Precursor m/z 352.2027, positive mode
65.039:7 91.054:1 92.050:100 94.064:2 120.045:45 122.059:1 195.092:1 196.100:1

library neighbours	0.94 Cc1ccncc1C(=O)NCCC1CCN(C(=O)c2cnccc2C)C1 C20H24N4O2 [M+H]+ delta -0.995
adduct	[M+H]+
candidate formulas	C21H25N3O2 (+2.1 ppm), C11H23F2N9O2 (+3.3 ppm), C14H30FN5S2 (+7.9 ppm), C26H25N (-9.3 ppm); 32 CHNOPSFCl formulas within 10 ppm
formula	C21H25N3O2
smiles	Cc1ccc(N(CC(=O)N2CCCCC2)C(=O)c2ccc(C)nc2)cc1
instrument	Bruker timsTOF Pro 2
collision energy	60 eV
ccs	192.6
